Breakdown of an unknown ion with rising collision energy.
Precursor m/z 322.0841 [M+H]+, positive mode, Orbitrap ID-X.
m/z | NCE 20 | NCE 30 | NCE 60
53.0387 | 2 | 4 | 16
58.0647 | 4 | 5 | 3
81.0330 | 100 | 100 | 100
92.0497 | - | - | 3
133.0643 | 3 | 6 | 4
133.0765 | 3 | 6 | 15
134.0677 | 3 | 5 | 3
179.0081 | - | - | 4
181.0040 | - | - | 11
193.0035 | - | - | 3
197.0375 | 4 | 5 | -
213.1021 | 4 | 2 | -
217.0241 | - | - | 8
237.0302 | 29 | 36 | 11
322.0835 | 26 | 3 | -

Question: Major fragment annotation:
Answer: 133.0765 C8H9N2+, 81.0330 C5H5O+, 53.0387 C4H5+
Question: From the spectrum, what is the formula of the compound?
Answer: C14H15N3O4S
Question: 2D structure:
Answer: CN1c2ccccc2N(CC(=O)NCc2ccco2)S1(=O)=O
